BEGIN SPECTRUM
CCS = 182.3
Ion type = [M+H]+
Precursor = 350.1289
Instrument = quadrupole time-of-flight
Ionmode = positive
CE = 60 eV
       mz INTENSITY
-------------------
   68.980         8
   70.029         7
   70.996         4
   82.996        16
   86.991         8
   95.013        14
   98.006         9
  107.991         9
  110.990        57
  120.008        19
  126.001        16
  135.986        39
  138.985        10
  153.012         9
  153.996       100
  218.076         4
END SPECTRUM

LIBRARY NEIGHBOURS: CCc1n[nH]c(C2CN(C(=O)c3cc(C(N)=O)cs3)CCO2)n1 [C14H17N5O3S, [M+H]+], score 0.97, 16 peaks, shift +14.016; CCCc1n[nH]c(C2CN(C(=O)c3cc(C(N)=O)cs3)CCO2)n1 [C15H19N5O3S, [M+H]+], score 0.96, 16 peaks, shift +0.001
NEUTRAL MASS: 349.1209
CANDIDATE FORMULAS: C15H16F5N3O (+0.8 ppm), C15H19N5O3S (+2.2 ppm), C11H19N5O8 (-5.0 ppm), C12H23N5O3S2 (-7.5 ppm), C11H23Cl2F2N5O (-9.0 ppm); 79 CHNOPSFCl formulas within 10 ppm
FORMULA: C15H19N5O3S
FRAGMENTS: 153.996 C6H4NO2S+; 135.986 C6H2NOS+; 126.001 C5H4NOS+; 110.990 C5H3OS+; 82.996 C4H3S+
GROUPS: amide; morpholine; thiophene
SMILES: CC(C)c1n[nH]c(C2CN(C(=O)c3cc(C(N)=O)cs3)CCO2)n1
